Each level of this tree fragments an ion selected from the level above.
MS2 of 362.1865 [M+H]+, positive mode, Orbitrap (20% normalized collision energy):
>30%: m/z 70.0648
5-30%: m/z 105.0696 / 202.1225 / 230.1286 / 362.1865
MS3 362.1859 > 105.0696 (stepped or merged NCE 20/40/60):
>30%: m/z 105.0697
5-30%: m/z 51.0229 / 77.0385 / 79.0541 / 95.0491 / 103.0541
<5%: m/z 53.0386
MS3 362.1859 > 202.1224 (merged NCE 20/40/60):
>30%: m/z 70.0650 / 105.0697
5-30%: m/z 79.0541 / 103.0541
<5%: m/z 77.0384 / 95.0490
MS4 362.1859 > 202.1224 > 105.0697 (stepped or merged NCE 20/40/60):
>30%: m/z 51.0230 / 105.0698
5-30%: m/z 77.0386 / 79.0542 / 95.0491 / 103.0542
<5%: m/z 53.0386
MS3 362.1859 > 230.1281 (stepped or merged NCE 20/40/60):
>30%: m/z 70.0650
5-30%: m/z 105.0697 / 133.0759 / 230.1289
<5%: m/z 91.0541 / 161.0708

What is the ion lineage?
C22H24N3O2+ -(C14H15N3O2)-> C8H9+
C22H24N3O2+ -(C9H8N2O)-> C13H16NO+ -(C5H7NO)-> C8H9+
C22H24N3O2+ -(C9H8O)-> C13H16N3O+
formula: C22H23N3O2
name: 1-{2-[3-(3-METHYLPHENYL)-1,2,4-OXADIAZOL-5-YL]PYRROLIDIN-1-YL}-2-PHENYLPROPAN-1-ONE
smiles: Cc1cccc(-c2noc(C3CCCN3C(=O)C(C)c3ccccc3)n2)c1
